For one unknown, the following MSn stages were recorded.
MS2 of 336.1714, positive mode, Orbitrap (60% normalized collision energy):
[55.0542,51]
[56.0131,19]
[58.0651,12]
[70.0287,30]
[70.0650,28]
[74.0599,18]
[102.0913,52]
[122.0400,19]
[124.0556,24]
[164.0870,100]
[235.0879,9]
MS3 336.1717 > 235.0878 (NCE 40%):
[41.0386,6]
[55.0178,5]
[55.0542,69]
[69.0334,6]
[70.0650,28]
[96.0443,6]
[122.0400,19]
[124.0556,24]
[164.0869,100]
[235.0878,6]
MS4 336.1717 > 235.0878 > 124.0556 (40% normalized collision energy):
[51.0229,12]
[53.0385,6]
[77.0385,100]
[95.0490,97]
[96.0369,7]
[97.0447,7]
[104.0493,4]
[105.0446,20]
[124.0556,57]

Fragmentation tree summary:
C17H23FN3O3+ -(C5H11NO)-> C12H12FN2O2+ -(C5H5NO2)-> C7H7FN+
adduct: [M+H]+
formula: C17H22FN3O3
smiles: O=C(NC1CCCN(c2ccccc2F)C1=O)N1CCCOCC1
